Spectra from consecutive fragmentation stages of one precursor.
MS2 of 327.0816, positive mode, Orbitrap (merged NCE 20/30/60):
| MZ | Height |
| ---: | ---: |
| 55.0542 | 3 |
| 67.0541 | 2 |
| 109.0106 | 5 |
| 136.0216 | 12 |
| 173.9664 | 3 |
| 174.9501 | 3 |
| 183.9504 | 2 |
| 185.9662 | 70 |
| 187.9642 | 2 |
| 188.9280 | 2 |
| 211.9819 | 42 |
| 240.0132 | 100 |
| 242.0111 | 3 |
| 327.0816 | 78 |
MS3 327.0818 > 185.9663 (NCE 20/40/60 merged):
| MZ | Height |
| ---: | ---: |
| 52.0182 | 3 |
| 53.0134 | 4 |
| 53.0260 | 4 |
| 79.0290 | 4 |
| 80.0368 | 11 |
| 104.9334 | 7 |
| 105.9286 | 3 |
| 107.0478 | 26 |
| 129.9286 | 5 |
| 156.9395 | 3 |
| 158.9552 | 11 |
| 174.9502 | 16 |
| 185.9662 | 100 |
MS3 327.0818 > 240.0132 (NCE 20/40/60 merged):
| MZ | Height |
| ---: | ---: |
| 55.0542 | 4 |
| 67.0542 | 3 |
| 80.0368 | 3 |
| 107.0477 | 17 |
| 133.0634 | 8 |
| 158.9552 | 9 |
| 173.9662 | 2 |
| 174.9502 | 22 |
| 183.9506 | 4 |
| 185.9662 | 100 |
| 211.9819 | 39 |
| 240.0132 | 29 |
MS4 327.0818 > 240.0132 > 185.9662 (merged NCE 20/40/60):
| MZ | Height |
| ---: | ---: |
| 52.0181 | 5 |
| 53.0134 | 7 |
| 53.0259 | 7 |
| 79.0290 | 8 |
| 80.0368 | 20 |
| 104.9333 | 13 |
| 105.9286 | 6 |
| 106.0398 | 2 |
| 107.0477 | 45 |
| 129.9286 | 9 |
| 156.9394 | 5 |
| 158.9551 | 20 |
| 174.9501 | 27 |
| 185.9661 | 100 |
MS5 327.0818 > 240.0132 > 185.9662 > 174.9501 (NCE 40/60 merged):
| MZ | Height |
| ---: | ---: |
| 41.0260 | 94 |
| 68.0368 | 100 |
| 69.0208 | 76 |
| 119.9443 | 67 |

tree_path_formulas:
C13H20BrN4O+ -(C8H15NO)-> C5H5BrN3+
C13H20BrN4O+ -(C4H9NO)-> C9H11BrN3+ -(C4H6)-> C5H5BrN3+
What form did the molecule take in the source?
[M+H]+
Molecular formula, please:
C13H19BrN4O
Proposed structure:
OC1CCN(C2CCN(c3ncc(Br)cn3)CC2)C1
